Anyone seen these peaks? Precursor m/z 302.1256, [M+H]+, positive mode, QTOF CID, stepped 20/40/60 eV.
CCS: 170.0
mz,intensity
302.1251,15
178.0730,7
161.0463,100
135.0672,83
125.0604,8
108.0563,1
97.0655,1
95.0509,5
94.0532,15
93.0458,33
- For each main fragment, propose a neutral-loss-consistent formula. 161.0463 C7H5N4O+, 135.0672 C6H7N4+, 125.0604 C7H9O2+, 94.0532 C5H6N2+, 93.0458 C5H5N2+
- Precursor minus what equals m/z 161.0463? C7H11NO2
- Formula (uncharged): C14H15N5O3
- RDBE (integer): 10
- Can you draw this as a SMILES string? COCC(NC(=O)Nc1nnc2ccccn12)c1ccco1
